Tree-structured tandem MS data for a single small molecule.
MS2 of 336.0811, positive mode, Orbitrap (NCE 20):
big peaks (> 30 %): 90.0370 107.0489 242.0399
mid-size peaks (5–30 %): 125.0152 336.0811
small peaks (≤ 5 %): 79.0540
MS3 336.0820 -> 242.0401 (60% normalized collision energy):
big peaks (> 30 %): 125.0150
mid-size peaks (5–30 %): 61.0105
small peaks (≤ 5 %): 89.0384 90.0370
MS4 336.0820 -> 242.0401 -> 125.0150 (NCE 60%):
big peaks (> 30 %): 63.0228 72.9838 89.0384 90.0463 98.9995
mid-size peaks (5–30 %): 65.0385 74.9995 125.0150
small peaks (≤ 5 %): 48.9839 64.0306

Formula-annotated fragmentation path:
C17H19ClNO2S+ -(C6H6O)-> C11H13ClNOS+ -(C4H7NOS)-> C7H6Cl+
- Ion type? [M+H]+
- Predicted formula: C17H18ClNO2S
- Structural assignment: O=C(Cc1ccccc1Cl)N1CCSC(c2ccco2)CC1
